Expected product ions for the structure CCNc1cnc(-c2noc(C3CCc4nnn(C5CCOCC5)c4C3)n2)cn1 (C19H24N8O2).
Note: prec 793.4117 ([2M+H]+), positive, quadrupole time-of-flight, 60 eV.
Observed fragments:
# small peaks (<5%)
313.152, 122.063, 85.066
# mid-size peaks (5-30%)
234.124, 94.066, 325.153, 150.069, 122.072, 178.124
# big peaks (>30%)
164.094, 397.210
CCS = 278.2
